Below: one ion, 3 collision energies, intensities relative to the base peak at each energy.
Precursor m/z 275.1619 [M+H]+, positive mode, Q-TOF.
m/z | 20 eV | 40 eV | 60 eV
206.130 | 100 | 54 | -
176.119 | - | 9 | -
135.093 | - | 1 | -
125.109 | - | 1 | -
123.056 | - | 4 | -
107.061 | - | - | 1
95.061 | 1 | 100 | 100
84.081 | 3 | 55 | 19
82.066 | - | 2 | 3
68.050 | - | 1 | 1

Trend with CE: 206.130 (C11H16N3O+) dominant early, 95.061 (C5H7N2+) dominant late.
1. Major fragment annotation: 206.130 C11H16N3O+, 95.061 C5H7N2+, 84.081 C5H10N+
2. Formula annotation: C13H18N6O
3. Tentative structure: Cn1cc(CC(=O)N2CCCC2Cn2ccnn2)cn1
